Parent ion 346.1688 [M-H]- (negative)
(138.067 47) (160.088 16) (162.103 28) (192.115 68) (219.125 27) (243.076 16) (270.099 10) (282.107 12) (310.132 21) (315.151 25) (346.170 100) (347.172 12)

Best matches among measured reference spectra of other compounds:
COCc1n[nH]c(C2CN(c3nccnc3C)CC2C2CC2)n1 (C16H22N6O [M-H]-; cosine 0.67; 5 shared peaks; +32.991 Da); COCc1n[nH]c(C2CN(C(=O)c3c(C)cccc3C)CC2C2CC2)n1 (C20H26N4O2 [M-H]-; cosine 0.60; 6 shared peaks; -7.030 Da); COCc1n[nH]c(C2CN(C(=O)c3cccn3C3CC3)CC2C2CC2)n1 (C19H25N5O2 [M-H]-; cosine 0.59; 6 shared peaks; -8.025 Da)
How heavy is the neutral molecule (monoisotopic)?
347.1758
Formula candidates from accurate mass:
C17H22FN5O2 (+0.9 ppm), C12H22F5N5O (+4.7 ppm), C14H28F3NO3S (+5.4 ppm), C17H25N5OS (-5.5 ppm); 37 CHNOPSFCl formulas within 10 ppm
Candidate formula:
C17H22FN5O2
Parent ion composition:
C17H21FN5O2-
Assigned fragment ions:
315.151 C16H18FN5O-, 219.125 C11H15N4O-, 192.115 C10H14N3O-, 162.103 C9H12N3-, 138.067 C6H8N3O-
Contained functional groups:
methoxy; pyridine; pyrrolidine; aryl fluoride
2D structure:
COCc1n[nH]c(C2CN(c3nc(OC)ccc3F)CC2C2CC2)n1
Instrument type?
Bruker timsTOF Pro 2
Energy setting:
40 eV
CCS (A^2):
188.6
